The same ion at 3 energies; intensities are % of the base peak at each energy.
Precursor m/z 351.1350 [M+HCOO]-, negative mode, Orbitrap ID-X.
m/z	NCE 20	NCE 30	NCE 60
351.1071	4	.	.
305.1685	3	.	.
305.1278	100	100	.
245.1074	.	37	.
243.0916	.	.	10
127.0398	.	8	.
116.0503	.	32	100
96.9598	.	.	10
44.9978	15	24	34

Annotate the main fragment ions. 245.1074 C17H13N2-, 116.0503 C8H6N-
Elemental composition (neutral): C19H18N2O2
Compound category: Indoles and derivatives / Indoles
Name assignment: Fusarindole B
Structure, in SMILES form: OCC(O)C(c1c[nH]c2ccccc12)c1c[nH]c2ccccc12
